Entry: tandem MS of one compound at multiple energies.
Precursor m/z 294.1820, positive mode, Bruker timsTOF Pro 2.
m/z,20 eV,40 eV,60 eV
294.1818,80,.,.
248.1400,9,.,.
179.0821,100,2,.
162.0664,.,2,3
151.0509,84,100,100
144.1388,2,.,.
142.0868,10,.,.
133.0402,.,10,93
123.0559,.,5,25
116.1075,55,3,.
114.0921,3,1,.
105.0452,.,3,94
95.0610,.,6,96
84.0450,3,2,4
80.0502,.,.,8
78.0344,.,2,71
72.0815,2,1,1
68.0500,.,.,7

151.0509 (C7H7N2O2+) becomes the base peak at high energy, while 179.0821 (C9H11N2O2+) holds that role at low energy.
adduct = [M+H]+
formula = C15H23N3O3
smiles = CCOc1ncc(C)cc1NC(=O)N1CCCOC(C)C1
